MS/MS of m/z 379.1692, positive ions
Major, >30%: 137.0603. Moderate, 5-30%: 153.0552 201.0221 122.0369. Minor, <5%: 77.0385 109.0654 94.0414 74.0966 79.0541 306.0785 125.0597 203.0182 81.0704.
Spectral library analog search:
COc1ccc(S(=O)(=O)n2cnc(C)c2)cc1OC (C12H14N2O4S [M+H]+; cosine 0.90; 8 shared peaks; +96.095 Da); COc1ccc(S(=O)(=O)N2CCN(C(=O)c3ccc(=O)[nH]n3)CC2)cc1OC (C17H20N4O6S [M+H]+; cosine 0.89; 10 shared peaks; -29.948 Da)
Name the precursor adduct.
[M+H]+
What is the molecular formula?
C19H26N2O4S
What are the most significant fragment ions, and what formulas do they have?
201.0221 C8H9O4S+, 137.0603 C8H9O2+, 122.0369 C7H6O2+, 109.0654 C7H9O+, 77.0385 C6H5+
Give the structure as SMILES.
CCN(CC)Cc1ccc(NS(=O)(=O)c2ccc(OC)c(OC)c2)cc1
Instrument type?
Bruker timsTOF Pro 2
Which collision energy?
40 eV
Collision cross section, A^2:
189.5
